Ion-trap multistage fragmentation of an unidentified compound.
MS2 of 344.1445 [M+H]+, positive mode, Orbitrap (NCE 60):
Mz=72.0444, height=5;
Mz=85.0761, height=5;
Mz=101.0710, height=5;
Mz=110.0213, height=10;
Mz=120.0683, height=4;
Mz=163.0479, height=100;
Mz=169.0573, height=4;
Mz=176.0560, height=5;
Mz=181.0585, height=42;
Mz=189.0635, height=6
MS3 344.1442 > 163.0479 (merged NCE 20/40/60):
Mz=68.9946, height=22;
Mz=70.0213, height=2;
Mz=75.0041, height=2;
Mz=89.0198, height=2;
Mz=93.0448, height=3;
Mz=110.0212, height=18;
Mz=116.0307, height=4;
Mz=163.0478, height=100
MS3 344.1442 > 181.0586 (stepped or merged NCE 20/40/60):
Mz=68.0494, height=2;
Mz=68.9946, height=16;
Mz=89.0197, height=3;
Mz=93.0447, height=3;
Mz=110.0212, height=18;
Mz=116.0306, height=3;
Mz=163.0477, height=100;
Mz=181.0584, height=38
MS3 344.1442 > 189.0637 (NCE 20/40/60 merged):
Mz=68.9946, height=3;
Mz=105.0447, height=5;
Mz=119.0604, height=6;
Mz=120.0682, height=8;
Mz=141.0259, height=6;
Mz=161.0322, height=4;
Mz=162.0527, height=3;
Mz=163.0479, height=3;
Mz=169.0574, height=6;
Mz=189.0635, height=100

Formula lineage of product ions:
C13H17F3N7O+ -(C7H11N5O)-> C6H6F3N2+
Determine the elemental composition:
C13H16F3N7O
Give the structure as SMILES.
Cn1nc(Cn2cc(CN3CCNC(=O)C3)nn2)cc1C(F)(F)F
